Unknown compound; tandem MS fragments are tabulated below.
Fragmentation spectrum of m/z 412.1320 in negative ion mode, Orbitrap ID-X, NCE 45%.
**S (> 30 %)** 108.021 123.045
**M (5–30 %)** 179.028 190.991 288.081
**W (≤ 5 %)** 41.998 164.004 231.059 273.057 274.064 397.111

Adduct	[M-H]-
Neutral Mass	413.1409
Precursor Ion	C21H22N3O4S-
Fragments	288.081 C14H14N3O2S-, 190.991 C8H3N2O2S-, 179.028 C8H7N2OS-, 123.045 C7H7O2-, 41.998 CNO-
Diagnostic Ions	41.998 = cyanate
Formula	C21H23N3O4S
Rdbe	12
Groups	methoxy, urea, benzene ring, piperidine, thiazole
Smiles	c1cc(OC)c2nc(NC(=O)N3CCC(Oc4ccc(OC)cc4)CC3)sc2c1
Name	N-(4-methoxy-1,3-benzothiazol-2-yl)-4-(4-methoxyphenoxy)piperidine-1-carboxamide
